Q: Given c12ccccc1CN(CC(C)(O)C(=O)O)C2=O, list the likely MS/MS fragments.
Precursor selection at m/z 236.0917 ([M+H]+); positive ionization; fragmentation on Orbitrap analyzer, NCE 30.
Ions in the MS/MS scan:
(134.0599 | 2) [C8H8NO+]
(146.0599 | 3) [C9H8NO+]
(147.0678 | 3) [C9H9NO+]
(148.0755 | 7) [C9H10NO+]
(172.0758 | 7) [C11H10NO+]
(190.0862 | 100) [C11H12NO2+]
(200.0707 | 2) [C12H10NO2+]
